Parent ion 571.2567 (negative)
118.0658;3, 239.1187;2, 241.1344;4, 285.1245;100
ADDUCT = [2M-H]-
NEUTRAL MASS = 286.1317
FORMULA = C16H18N2O3
RDBE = 9
GROUPS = carboxylic acid; amide; pyridine; piperidine
SMILES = O=C(O)C1C2CCN(C(=O)c3cccnc3C3CC3)CC21
INSTRUMENT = Bruker timsTOF Pro 2
COLLISION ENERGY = 40 eV
CCS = 241.1
